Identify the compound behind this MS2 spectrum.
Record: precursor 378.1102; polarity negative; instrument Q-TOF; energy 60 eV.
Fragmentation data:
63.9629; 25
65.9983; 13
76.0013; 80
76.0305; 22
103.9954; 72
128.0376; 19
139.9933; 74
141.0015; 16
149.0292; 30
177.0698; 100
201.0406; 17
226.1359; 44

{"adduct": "[M-H]-", "neutral_mass": "379.1177", "formula": "C15H20F3N3O3S", "rdbe": "6", "name": "4-[(1-methylpiperidin-3-yl)sulfamoyl]-N-(2,2,2-trifluoroethyl)benzamide", "smiles": "CN1CCCC(NS(=O)(=O)c2ccc(C(=O)NCC(F)(F)F)cc2)C1"}
